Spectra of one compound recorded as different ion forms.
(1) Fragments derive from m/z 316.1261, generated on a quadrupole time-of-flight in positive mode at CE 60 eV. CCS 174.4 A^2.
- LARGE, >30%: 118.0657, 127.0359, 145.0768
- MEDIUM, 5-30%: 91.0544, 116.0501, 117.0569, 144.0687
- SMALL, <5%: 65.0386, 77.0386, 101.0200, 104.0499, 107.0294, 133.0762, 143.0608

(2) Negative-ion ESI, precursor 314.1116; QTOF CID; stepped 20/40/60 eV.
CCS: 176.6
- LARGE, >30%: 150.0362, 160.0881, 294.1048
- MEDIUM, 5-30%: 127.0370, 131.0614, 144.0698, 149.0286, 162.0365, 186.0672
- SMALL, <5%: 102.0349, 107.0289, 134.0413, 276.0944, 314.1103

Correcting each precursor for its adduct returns 315.1188 from 316.1261 as [M+H]+; 315.1189 from 314.1116 as [M-H]-.
- Which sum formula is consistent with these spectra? C17H15F2N3O
- For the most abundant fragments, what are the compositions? from the [M-H]- precursor, 294.1048 C17H13FN3O-; 160.0881 C9H10N3-; 150.0362 C8H5FNO-; 144.0698 C9H8N2-; 131.0614 C8H7N2-
- Inferred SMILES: Cc1ccc2[nH]c(CNC(=O)Cc3c(F)cccc3F)nc2c1
